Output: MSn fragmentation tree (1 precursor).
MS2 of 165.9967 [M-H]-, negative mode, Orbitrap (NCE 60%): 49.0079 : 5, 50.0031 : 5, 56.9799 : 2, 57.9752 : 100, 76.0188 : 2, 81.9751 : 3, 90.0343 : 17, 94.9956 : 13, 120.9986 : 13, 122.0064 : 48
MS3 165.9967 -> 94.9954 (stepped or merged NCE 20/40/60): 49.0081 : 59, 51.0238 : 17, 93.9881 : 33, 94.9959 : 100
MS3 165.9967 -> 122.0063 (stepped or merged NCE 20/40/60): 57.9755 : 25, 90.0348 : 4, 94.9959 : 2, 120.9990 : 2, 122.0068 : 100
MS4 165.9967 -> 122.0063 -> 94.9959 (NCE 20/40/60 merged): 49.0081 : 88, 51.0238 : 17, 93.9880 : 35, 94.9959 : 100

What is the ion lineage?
C7H4NO2S- -(CO2)-> C6H4NS- -(CHN)-> C5H3S-
Which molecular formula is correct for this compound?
C7H5NO2S
Candidate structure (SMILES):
c1(C(=O)O)cc2ccsc2[nH]1
